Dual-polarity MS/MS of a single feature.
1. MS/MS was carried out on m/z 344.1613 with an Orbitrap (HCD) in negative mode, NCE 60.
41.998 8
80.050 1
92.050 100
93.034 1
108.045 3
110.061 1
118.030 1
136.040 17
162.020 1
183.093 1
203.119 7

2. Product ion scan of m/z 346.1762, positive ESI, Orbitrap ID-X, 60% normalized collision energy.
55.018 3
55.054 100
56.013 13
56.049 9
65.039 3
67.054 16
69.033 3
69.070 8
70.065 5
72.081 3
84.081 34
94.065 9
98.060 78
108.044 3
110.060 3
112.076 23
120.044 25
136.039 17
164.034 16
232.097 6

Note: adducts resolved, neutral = 345.1686 from 344.1613 as [M-H]-, 345.1689 from 346.1762 as [M+H]+.
formula: C18H23N3O4
fragments: from the [M-H]- precursor, 203.119 C12H15N2O-; 136.040 C7H6NO2-; 92.050 C6H6N-; 41.998 CNO-
smiles: O=C(O)c1ccc(NC(=O)C2CCN(C(=O)N3CCCC3)CC2)cc1
